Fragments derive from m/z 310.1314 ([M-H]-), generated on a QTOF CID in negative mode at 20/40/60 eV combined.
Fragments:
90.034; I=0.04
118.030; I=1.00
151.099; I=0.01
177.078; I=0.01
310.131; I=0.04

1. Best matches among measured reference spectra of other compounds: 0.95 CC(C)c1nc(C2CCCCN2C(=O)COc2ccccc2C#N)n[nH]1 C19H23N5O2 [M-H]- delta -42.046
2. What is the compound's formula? C16H17N5O2
3. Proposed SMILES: N#Cc1ccccc1OCC(=O)N1CCCCC1c1nc[nH]n1
